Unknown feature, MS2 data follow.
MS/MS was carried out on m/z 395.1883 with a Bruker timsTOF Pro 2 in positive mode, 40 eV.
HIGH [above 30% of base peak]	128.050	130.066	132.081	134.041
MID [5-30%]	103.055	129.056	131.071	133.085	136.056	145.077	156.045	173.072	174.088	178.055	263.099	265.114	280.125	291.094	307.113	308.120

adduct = [M+H]+
formula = C22H23FN4O2
smiles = CC(=O)N1Cc2ccccc2CC1c1nc(-c2ccc(F)c(CN(C)C)c2)no1
